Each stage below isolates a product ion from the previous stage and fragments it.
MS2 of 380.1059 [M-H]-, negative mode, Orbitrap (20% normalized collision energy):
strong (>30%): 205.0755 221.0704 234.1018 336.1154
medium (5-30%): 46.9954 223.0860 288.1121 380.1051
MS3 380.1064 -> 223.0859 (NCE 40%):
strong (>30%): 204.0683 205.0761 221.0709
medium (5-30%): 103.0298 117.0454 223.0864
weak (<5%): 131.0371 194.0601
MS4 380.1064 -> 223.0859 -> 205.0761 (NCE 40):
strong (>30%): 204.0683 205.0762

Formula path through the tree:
C20H18N3O3S- -(C6H7NO2S)-> C14H11N2O- -(H2O)-> C14H9N2-
Deduce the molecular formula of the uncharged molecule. C20H19N3O3S
Propose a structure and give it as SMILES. CSCCC(NC(=O)c1cc(-c2ccccn2)nc2ccccc12)C(=O)O
